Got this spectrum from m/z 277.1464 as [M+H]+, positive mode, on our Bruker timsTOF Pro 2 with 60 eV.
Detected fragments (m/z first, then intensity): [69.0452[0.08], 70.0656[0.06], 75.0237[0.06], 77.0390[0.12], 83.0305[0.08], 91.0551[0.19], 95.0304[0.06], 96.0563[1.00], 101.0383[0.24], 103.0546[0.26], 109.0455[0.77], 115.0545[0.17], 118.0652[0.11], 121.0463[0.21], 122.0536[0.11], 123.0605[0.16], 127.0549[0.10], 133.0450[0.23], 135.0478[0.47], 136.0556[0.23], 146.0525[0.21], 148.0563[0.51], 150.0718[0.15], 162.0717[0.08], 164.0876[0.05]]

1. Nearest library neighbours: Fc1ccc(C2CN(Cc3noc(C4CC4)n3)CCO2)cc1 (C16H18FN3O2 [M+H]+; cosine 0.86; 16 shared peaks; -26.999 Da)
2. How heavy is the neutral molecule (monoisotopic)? 276.1386
3. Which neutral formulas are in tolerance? C14H17FN4O (+1.8 ppm), C17H16N4 (+5.9 ppm), C9H20N6O2S (+8.3 ppm); 16 CHNOPSFCl formulas within 10 ppm
4. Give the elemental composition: C14H17FN4O
5. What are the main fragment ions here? 148.0563 C9H7FN+, 135.0478 C8H6FN+, 109.0455 C7H6F+
6. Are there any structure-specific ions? 109.0455 = fluorobenzyl
7. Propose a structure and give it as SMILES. CC(c1nnc[nH]1)N1CCOC(c2cccc(F)c2)C1
